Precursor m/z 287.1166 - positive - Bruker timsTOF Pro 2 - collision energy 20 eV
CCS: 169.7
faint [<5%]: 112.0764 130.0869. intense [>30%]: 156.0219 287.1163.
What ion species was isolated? [M+H]+. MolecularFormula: C13H19ClN2O3. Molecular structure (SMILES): COc1ncc(CN2CCC(O)C(CO)C2)cc1Cl. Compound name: 1-[(5-chloro-6-methoxypyridin-3-yl)methyl]-3-(hydroxymethyl)piperidin-4-ol.
